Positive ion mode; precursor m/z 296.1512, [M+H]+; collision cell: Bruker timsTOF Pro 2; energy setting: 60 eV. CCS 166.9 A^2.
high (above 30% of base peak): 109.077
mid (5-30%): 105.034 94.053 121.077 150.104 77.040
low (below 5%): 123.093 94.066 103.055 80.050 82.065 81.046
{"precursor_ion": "C16H18N5O+", "formula": "C16H17N5O", "smiles": "Cn1cnc2c1CCN(Cc1nnc(-c3ccccc3)o1)C2"}
